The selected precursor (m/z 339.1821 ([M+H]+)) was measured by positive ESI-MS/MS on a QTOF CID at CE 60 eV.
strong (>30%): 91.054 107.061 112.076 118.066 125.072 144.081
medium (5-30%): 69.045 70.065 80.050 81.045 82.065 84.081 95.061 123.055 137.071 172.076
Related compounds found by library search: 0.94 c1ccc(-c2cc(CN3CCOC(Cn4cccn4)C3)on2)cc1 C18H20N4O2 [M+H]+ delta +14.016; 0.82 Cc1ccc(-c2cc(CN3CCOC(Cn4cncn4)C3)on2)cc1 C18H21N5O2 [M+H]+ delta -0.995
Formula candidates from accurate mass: C13H28Cl2N6 (-1.3 ppm), C19H22N4O2 (+1.6 ppm), C11H23F5N4O2 (+2.1 ppm); 38 CHNOPSFCl formulas within 10 ppm
What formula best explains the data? C19H22N4O2
Precursor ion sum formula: C19H23N4O2+
Annotate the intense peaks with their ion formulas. 144.081 C10H10N+; 125.072 C6H9N2O+; 118.066 C8H8N+; 112.076 C6H10NO+; 107.061 C6H7N2+; 95.061 C5H7N2+; 91.054 C7H7+; 81.045 C4H5N2+
Fragment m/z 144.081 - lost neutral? C9H13N3O2
What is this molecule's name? 4-{[3-(4-methylphenyl)-1,2-oxazol-5-yl]methyl}-2-[(1H-pyrazol-1-yl)methyl]morpholine
Proposed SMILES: Cc1ccc(-c2cc(CN3CCOC(Cn4cccn4)C3)on2)cc1
